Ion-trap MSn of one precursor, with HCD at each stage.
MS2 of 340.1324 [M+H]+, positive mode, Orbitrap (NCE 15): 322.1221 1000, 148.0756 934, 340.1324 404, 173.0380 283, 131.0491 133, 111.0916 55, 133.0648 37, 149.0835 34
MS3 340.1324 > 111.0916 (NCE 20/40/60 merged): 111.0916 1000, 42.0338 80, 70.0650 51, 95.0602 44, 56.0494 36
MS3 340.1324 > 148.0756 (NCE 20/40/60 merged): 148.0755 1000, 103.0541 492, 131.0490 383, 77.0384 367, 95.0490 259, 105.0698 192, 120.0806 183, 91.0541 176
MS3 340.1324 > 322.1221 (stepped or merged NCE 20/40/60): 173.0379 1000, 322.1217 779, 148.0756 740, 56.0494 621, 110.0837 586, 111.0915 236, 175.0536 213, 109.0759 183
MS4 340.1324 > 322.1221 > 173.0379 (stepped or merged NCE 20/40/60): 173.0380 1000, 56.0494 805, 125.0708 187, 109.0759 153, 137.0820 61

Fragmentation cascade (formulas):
C15H22N3O4S+ -(C9H11NO4S)-> C6H11N2+
C15H22N3O4S+ -(C6H12N2O3S)-> C9H10NO+
C15H22N3O4S+ -(H2O)-> C15H20N3O3S+ -(C9H11NO)-> C6H9N2O2S+
Formula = C15H21N3O4S
Smiles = Cc1nn(C)c(C)c1S(=O)(=O)NCC1(O)CCCc2occc21
